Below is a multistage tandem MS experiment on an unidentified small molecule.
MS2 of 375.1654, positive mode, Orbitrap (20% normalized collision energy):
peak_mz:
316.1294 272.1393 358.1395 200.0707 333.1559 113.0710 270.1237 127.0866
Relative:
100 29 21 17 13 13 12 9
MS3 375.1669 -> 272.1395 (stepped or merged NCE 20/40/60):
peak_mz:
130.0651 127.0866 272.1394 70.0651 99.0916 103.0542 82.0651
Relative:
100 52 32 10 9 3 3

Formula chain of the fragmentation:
C18H23N4O5+ -(C3H5NO3)-> C15H18N3O2+
1. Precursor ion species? [M+H]+
2. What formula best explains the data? C18H22N4O5
3. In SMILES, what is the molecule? CC(=O)c1cn(CC(=O)NC(CCCNC(N)=O)C(=O)O)c2ccccc12
